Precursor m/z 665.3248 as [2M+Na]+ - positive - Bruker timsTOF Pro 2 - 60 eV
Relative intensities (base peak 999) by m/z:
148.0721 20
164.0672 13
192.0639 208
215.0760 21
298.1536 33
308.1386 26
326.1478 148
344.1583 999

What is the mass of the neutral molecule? 321.1689. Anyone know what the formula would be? C16H23N3O4. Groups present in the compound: amide, lactam, alcohol, methoxy, pyridine. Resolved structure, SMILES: COCCc1ccnc(NC(=O)CN2CCCCC(O)C2=O)c1. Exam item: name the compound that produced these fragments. 2-(3-hydroxy-2-oxoazepan-1-yl)-N-[4-(2-methoxyethyl)pyridin-2-yl]acetamide.
